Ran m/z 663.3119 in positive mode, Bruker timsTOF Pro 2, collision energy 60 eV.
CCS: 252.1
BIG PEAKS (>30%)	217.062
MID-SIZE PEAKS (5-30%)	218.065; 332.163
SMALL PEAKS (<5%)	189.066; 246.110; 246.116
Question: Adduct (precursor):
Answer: [2M+H]+
Question: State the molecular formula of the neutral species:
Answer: C17H21N3O4
Question: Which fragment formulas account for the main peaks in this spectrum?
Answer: 217.062 C11H9N2O3+; 189.066 C10H9N2O2+
Question: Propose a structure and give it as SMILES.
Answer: C1COCC(C)CN1C(=O)c1cccc(-c2nnc(COC)o2)c1
